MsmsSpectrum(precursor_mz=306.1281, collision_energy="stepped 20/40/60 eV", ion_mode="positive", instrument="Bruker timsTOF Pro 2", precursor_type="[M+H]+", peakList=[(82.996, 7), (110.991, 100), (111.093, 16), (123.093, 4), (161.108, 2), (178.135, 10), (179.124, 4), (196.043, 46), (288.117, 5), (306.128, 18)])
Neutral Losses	H2O (water) to 288.117
Formula	C15H19N3O2S
Smiles	Cc1nn(C)c(C)c1C1OCCC1NC(=O)c1ccsc1
Name	N-[(2R,3S)-2-(1,3,5-trimethyl-1H-pyrazol-4-yl)oxolan-3-yl]thiophene-3-carboxamide
